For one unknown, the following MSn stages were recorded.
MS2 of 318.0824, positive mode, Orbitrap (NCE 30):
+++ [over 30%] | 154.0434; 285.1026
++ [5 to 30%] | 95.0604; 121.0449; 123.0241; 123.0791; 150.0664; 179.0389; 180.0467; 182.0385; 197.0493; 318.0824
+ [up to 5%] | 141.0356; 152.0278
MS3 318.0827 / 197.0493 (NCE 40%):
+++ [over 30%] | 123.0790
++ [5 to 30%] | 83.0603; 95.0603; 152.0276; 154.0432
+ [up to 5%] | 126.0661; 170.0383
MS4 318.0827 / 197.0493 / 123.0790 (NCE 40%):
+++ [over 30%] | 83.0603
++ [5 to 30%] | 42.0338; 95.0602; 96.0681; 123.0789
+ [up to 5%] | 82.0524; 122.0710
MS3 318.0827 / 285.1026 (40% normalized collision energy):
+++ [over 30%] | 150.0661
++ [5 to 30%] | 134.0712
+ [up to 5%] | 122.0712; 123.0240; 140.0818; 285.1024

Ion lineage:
C14H13FN5OS+, minus HS gives C14H12FN5O+
adduct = [M+H]+
formula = C14H12FN5OS
smiles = Cc1cc(N)nc(SCc2nnc(-c3ccc(F)cc3)o2)n1
